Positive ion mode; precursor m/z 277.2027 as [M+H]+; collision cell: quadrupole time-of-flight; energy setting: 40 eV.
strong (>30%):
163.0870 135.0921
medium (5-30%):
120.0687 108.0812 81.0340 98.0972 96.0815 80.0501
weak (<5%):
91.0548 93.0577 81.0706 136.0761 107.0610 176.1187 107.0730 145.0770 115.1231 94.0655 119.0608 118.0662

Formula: C15H24N4O. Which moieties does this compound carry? amide; tertiary amine; pyrrolidine; pyrimidine. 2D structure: CCc1ncnc(CC)c1C(=O)NCC1CCN(C)C1.
